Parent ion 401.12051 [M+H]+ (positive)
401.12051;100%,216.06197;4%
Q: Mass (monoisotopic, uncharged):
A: 400.1136
Q: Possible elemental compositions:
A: C15H24ClF2N2O4P (+0.5 ppm), C15H18F2N6O3S (+0.8 ppm), C23H14F2N4O (-0.8 ppm), C12H25ClF3N2O5P (-2.3 ppm); 90 CHNOPSFCl formulas within 5 ppm
Q: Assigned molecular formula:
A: C23H14F2N4O
Q: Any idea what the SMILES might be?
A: O=c1c2cnn(-c3ccccc3)c2nc(-c2ccccc2F)n1-c1ccc(F)cc1
Q: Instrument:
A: Orbitrap ID-X
Q: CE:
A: NCE 20%
